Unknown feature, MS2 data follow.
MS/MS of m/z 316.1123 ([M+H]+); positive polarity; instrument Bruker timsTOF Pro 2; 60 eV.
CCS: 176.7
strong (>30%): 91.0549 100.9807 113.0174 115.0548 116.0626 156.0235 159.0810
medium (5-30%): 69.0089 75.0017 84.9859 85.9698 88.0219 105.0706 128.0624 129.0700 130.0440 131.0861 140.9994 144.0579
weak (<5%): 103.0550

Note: [M+H]+ assumed; M = 316.1123 - 1.0073 = 315.1050 Da.
Formula: C16H17N3O2S, +2.8 ppm, RDBE 10 (one of 49 candidates at 10 ppm).
Assign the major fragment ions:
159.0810 C11H11O+, loss of C5H7N3OS
156.0235 C5H6N3OS+, loss of C11H12O
116.0626 C9H8+, loss of C7H10N3O2S
115.0548 C9H7+, loss of C7H11N3O2S
113.0174 C4H5N2S+, loss of C12H13NO2
Annotation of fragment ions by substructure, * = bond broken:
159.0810 *Cc1coc2cc(C)cc(C)c12
156.0235 *C(=O)Nc1nnc(CC)s1
113.0174 *c1nnc(CC)s1
Answer: C16H17N3O2S, CCc1nnc(NC(=O)Cc2coc3cc(C)cc(C)c23)s1
